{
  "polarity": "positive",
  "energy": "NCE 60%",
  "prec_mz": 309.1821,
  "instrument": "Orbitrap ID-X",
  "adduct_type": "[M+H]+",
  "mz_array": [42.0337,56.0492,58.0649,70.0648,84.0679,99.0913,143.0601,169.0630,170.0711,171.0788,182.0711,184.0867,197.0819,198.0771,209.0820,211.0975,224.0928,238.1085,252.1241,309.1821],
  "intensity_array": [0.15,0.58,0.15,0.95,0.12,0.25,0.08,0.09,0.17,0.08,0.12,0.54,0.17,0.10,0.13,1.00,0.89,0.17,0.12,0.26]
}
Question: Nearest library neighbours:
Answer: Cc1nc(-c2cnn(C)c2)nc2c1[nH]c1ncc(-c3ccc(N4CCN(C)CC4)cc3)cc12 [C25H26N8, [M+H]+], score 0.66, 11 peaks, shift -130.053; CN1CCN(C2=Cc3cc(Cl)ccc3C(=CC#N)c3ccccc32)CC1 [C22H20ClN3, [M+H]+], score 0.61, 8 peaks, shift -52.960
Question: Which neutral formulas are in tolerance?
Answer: C17H20N6 (-0.4 ppm), C14H29FN2S2 (-2.6 ppm), C16H24F4O (-4.9 ppm); 13 CHNOPSFCl formulas within 5 ppm
Question: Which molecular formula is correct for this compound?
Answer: C17H20N6
Question: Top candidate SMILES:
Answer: CN1CCN(c2cc3c(nn2)N2CCN3c3ccccc32)CC1
